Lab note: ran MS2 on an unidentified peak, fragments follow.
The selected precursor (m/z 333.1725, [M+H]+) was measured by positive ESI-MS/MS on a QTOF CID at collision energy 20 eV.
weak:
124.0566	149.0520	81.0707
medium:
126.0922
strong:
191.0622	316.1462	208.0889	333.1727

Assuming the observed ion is [M+H]+, M is 333.1725 - 1.0073 = 332.1652 Da.
Of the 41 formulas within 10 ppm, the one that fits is C17H21FN4O2 (+1.1 ppm, RDBE 9).
Annotated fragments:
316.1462 C17H19FN3O2+, loss of ammonia (H3N)
208.0889 C10H11FN3O+, loss of C7H11NO
191.0622 C10H8FN2O+, loss of C7H14N2O
126.0922 C7H12NO+, loss of C10H10FN3O
124.0566 C7H7FN+, loss of C10H15N3O2
Putative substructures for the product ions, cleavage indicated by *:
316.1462 *C1CCCC(C(=O)NC(c2noc(C)n2)c2ccccc2F)C1
208.0889 *NC(c1noc(C)n1)c1ccccc1F
191.0622 *C(c1noc(C)n1)c1ccccc1F
126.0922 *C(=O)C1CCCC(N)C1
Answer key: 3-amino-N-[(2-fluorophenyl)(5-methyl-1,2,4-oxadiazol-3-yl)methyl]cyclohexane-1-carboxamide (C17H21FN4O2); SMILES Cc1nc(C(NC(=O)C2CCCC(N)C2)c2ccccc2F)no1
